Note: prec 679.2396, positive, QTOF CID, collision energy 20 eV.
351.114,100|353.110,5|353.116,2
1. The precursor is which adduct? [2M+Na]+
2. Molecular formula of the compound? C18H20N2O2S
3. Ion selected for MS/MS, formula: C36H40N4NaO4S2+
4. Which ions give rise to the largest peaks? 351.114 C18H20N2NaO2S+
5. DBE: 10
